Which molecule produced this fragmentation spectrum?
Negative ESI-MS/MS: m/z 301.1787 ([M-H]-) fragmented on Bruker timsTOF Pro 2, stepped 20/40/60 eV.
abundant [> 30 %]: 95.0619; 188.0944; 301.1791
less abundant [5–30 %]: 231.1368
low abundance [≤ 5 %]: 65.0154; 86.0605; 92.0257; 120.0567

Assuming [M-H]-, what neutral mass results? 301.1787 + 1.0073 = 302.1860 Da.
Accurate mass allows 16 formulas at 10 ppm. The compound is C15H22N6O (+1.5 ppm, 8 rings plus double bonds).
Working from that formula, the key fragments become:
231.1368 C11H15N6-, loss of C4H6O
188.0944 C9H10N5-, loss of C6H11NO
95.0619 C5H7N2-, loss of C10H14N4O
92.0257 C4H2N3-, loss of C11H19N3O
Interpreted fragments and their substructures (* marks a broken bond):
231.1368 *NCCNc1cncc(-n2nc(C)cc2C)n1
188.0944 *Nc1cncc(-n2nc(C)cc2C)n1
95.0619 *n1nc(C)cc1C
92.0257 *Nc1cncc(*)n1
The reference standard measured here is N-(2-{[6-(3,5-dimethyl-1H-pyrazol-1-yl)pyrazin-2-yl]amino}ethyl)-2-methylpropanamide, C15H22N6O, Cc1cc(C)n(-c2cncc(NCCNC(=O)C(C)C)n2)n1.
